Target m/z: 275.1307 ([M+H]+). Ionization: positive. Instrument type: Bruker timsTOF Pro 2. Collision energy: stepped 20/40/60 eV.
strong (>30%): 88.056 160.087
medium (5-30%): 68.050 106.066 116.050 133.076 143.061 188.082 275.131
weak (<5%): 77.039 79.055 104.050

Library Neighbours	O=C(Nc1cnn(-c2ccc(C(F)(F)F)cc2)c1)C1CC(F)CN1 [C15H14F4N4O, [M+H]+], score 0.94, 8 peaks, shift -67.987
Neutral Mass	274.1230
Formula	C14H15FN4O
Name	(2R,4S)-4-fluoro-N-(1-phenyl-1H-pyrazol-4-yl)pyrrolidine-2-carboxamide
Smiles	O=C(Nc1cnn(-c2ccccc2)c1)C1CC(F)CN1
